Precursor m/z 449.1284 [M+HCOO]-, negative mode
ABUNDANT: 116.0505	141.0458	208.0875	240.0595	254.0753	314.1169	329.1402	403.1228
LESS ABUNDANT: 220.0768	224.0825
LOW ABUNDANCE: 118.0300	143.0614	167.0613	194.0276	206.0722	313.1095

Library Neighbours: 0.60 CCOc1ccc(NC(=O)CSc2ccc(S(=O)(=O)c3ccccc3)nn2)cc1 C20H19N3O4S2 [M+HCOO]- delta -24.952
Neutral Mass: 404.1307
Candidate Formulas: C18H25FO7S (-0.8 ppm), C14H16N10O5 (-0.8 ppm), C22H20N4O2S (-1.2 ppm); 85 CHNOPSFCl formulas within 5 ppm
Formula: C22H20N4O2S
Fragments: 403.1228 C22H19N4O2S-; 254.0753 C14H12N3S-; 240.0595 C13H10N3S-; 208.0875 C13H10N3-; 116.0505 C8H6N-
Neutral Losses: CH2O2 (formic acid from the adduct) to 403.1228
Smiles: COc1ccc(NC(=O)CSc2cc(C)nc3c(-c4ccccc4)cnn23)cc1
Instrument: Orbitrap ID-X, MSn scans merged into one pseudo-MS2
Collision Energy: merged NCE 15/20/40/60
